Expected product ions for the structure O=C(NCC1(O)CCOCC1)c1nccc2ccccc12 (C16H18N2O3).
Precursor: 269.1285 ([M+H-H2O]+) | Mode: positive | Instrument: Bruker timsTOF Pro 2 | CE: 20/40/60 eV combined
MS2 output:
m/z: 77.039 | rel_int: 5; m/z: 97.065 | rel_int: 9; m/z: 101.039 | rel_int: 12; m/z: 102.034 | rel_int: 2; m/z: 128.050 | rel_int: 100
m/z: 156.045 | rel_int: 7; m/z: 173.072 | rel_int: 8; m/z: 239.119 | rel_int: 3; m/z: 251.117 | rel_int: 5; m/z: 269.128 | rel_int: 35
